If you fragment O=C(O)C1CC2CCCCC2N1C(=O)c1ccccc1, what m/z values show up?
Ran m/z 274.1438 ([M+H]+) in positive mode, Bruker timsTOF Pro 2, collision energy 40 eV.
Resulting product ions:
77.0386:46 C6H5+;81.0698:3 C6H9+;105.0338:100 C7H5O+;124.1127:9 C8H14N+
Collision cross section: 160.0
